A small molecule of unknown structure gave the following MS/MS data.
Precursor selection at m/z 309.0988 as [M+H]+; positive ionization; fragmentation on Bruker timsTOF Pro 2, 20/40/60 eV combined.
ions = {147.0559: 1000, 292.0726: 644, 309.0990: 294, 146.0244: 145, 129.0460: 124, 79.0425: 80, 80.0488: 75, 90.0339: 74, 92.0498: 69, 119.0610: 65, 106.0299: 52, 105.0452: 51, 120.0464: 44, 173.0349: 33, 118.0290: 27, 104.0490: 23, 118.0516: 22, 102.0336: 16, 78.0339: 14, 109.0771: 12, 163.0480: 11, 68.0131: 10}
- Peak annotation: 292.0726 C16H10N3O3+; 147.0559 C8H7N2O+; 146.0244 C8H4NO2+; 129.0460 C8H5N2+; 79.0425 C5H5N+
- In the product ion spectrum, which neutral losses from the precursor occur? H3N (ammonia) to 292.0726
- Based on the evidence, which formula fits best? C16H12N4O3
- Contained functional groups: amide; benzene ring; pyridine
- Inferred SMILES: NC(=O)c1ccc(NC(=O)c2cc(-c3cccnc3)on2)cc1
